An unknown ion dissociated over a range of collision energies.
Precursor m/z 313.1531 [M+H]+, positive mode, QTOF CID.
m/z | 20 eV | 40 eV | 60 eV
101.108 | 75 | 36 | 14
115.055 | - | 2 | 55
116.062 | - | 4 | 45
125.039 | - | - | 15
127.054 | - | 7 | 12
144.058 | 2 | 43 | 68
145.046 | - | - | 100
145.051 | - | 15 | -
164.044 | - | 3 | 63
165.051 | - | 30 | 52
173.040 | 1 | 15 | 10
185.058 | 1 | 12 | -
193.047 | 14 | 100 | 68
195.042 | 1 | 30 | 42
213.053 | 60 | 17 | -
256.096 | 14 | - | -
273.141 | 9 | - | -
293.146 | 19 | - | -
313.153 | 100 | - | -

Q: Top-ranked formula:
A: C16H19F3N2O
Q: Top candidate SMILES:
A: CC1CNCCN1C(=O)C1CC1c1ccccc1C(F)(F)F
